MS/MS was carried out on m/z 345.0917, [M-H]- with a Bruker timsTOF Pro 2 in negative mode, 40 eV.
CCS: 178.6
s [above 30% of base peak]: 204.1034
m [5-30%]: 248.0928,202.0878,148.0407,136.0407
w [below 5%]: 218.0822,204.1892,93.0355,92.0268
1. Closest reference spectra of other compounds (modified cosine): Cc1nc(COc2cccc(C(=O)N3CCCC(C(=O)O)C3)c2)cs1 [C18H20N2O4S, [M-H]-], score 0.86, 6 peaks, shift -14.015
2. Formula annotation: C17H18N2O4S
3. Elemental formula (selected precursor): C17H17N2O4S-
4. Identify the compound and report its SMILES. CC1(C(=O)O)CCN(C(=O)c2cccc(OCc3cscn3)c2)C1
